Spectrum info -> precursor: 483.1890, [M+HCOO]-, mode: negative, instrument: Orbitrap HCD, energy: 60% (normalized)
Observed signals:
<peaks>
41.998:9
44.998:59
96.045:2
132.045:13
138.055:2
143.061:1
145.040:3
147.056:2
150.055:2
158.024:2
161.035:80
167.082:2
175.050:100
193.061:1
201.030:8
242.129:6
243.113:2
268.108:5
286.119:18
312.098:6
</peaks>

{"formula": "C23H26N4O5", "groups": "amide, benzene ring, furan, pyrimidine", "smiles": "O=C(CCn1c(=O)c2ccccc2n(CC(=O)NC2CCCC2)c1=O)NCc1ccco1"}
